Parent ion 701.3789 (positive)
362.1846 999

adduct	[2M+Na]+
formula	C20H25N3O2
instrument	Bruker timsTOF Pro 2
collision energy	40 eV
ccs	263.5
